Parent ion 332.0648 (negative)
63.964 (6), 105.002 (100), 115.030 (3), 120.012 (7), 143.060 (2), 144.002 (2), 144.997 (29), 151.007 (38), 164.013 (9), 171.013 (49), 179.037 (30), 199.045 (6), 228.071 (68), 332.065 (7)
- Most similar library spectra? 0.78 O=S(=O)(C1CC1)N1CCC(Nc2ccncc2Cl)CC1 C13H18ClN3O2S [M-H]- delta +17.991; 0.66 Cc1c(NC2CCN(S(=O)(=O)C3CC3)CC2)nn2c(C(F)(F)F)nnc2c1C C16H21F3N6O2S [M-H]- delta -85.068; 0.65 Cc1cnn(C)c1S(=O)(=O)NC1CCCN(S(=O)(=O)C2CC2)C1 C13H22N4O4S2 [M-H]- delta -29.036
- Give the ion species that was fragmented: [M-H]-
- Possible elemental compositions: C8H14F3N5O4S (+0.7 ppm), C13H17ClFN3O2S (+2.0 ppm), C12H20N3O2PS2 (-4.1 ppm); 79 CHNOPSFCl formulas within 10 ppm
- Identify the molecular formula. C13H17ClFN3O2S
- MS2 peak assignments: 228.071 C10H12ClFN3-, 179.037 C9H8ClN2-, 171.013 C7H5ClFN2-, 151.007 C7H4ClN2-, 105.002 C3H5O2S-
- Structure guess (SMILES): C1CN(S(=O)(=O)C2CC2)CCC1Nc1ncc(Cl)cc1F
- Instrument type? Bruker timsTOF Pro 2
- Energy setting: 40 eV
- CCS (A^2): 174.5
